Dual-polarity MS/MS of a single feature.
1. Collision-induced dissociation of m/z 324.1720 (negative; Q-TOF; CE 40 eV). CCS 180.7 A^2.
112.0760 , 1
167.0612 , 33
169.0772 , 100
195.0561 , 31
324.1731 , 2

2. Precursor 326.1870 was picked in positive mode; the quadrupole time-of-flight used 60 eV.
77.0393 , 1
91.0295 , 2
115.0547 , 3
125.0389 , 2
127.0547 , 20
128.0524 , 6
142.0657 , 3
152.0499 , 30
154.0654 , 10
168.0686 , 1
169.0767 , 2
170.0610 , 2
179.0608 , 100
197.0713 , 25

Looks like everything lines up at 325.1793 from 324.1720 as [M-H]-; 325.1797 from 326.1870 as [M+H]+ neutral.
{"formula": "C19H23N3O2", "fragments": "from the [M+H]+ precursor, 197.0713 C12H9N2O+, 179.0608 C12H7N2+, 154.0654 C11H8N+, 152.0499 C11H6N+", "smiles": "c1(-c2ncccc2NC(=O)N2CC(C)OC(C)(C)C2)ccccc1"}
